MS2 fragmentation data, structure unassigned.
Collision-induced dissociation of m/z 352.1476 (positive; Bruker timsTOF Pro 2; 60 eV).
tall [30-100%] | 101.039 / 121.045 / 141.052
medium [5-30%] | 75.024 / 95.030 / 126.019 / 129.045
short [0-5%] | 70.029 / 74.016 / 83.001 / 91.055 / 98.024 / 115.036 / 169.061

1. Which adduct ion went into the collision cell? [M+H]+
2. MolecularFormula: C17H19F2N3O3
3. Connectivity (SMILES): COc1cc(C(=O)N2CCN(C(C)c3ccc(F)cc3F)CC2)on1
